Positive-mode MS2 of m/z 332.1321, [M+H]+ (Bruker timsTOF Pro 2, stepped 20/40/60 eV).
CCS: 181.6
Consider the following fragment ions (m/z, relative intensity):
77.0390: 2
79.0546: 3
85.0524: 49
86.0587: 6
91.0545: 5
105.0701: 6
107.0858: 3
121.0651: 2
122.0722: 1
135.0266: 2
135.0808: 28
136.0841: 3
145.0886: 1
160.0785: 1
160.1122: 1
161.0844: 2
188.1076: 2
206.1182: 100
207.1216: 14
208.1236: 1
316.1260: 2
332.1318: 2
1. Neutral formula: C18H21NO3S
2. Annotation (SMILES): Cc1ccc(C)c(OCC(=O)NCCS(=O)c2ccccc2)c1
